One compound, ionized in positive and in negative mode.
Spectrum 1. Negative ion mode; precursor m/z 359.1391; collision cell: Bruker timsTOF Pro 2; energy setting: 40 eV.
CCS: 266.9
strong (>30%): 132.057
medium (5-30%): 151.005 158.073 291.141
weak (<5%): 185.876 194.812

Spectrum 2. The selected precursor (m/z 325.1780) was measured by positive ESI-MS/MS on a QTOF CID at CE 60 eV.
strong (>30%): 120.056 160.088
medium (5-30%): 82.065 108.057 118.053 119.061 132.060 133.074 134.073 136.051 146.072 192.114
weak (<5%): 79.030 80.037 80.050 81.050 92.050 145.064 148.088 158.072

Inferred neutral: 324.1697 from 359.1391 as [M+Cl]-; 324.1707 from 325.1780 as [M+H]+
Q: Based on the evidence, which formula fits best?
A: C17H20N6O
Q: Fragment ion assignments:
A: from the [M+Cl]- precursor, 158.073 C9H8N3-; 132.057 C7H6N3-
Q: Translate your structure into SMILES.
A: Cc1cc(NCC2CC(OC)CN2c2ccncn2)cc(C#N)n1
